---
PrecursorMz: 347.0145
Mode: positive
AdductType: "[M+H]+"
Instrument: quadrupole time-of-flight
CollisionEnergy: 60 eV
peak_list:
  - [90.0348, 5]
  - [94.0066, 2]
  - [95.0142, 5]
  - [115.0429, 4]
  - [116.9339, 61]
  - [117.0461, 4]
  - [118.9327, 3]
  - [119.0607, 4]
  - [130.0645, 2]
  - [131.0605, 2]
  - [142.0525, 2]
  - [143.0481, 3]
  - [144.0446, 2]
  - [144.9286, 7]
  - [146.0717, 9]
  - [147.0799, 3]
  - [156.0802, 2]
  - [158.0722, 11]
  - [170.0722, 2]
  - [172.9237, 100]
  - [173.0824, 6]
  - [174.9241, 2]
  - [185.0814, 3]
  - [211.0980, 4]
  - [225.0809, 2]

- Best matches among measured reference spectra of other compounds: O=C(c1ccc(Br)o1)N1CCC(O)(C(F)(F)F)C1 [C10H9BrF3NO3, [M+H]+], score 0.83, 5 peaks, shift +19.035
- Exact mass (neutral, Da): 346.0065
- Identify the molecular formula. C14H11BrN4O2
- Best-matching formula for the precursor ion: C14H12BrN4O2+
- Write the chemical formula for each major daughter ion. 172.9237 C5H2BrO2+, 158.0722 C9H8N3+, 146.0717 C8H8N3+, 144.9286 C4H2BrO+, 116.9339 C3H2Br+
- functional_groups: amide, benzene ring, furan, aryl bromide
- Which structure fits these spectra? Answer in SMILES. c1cc(NC(=O)c2ccc(Br)o2)cc(-c2ncn(C)n2)c1
